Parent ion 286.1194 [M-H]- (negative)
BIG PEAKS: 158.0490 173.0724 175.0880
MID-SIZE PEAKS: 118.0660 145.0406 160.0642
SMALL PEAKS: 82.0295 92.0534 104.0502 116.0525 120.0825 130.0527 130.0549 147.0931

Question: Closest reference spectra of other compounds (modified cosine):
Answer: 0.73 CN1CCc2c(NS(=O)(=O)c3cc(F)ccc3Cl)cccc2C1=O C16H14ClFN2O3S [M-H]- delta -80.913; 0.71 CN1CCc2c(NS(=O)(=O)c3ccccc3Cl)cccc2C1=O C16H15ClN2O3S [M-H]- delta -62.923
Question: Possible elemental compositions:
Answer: C15H17N3O3 (-1.1 ppm), C7H19ClFN7O2 (-2.1 ppm), C12H24ClF2NS (-6.7 ppm); 27 CHNOPSFCl formulas within 10 ppm
Question: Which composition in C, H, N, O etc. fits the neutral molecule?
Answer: C15H17N3O3
Question: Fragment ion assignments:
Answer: 175.0880 C10H11N2O-; 173.0724 C10H9N2O-; 160.0642 C9H8N2O-; 158.0490 C9H6N2O-; 118.0660 C8H8N-
Question: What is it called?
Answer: N-(2-methyl-1-oxo-1,2,3,4-tetrahydroisoquinolin-7-yl)-5-oxopyrrolidine-2-carboxamide
Question: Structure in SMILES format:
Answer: O=C1c2cc(NC(=O)C3CCC(=O)N3)ccc2CCN1C
Question: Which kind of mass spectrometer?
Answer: Bruker timsTOF Pro 2
Question: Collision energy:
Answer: 60 eV
Question: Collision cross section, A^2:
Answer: 174.6
